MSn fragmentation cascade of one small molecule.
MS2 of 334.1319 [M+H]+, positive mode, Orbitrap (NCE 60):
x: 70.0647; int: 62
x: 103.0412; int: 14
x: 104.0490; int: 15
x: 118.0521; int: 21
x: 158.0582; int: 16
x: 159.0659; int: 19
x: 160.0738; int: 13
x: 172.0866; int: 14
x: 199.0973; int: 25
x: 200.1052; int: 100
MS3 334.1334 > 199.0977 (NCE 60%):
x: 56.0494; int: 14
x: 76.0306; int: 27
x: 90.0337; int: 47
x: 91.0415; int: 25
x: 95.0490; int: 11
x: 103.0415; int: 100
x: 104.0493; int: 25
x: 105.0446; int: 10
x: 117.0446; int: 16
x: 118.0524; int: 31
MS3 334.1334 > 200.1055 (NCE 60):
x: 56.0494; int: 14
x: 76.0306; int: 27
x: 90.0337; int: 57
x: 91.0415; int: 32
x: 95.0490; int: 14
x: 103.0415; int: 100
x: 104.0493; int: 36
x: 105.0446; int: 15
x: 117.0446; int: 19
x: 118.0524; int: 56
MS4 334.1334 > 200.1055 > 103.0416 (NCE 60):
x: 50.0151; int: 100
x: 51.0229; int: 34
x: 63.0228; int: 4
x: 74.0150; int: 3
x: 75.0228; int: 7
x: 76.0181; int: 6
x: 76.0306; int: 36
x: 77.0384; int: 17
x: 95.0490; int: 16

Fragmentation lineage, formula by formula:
C15H20N5O2S+ -(C4H9NO2S)-> C11H11N4+
C15H20N5O2S+ -(C4H8NO2S)-> C11H12N4+
Formula: C15H19N5O2S
Smiles: C=CCNc1n[nH]c(-c2cccc(S(=O)(=O)N3CCCC3)c2)n1
